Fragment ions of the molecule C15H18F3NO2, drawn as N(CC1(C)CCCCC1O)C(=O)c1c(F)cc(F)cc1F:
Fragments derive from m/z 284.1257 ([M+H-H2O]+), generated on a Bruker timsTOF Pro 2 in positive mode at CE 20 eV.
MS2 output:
Ion m/z: 176.032; 109.102; 284.126; 159.006; 188.032; 67.054
RelativeIntensity: 100.0; 50.2; 47.7; 41.1; 25.8; 3.3
